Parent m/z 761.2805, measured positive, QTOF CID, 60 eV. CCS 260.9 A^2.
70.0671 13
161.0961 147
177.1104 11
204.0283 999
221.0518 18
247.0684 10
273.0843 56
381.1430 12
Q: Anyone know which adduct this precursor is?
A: [2M+H]+
Q: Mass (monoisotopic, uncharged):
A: 380.1348
Q: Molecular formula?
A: C19H19F3N2O3
Q: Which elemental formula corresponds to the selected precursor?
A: C38H39F6N4O6+
Q: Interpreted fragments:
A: 273.0843 C12H12F3N2O2+; 161.0961 C11H13O+
Q: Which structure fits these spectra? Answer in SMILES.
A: COc1ccc(C2CCCN2C(=O)c2ccc(OCC(F)(F)F)nc2)cc1
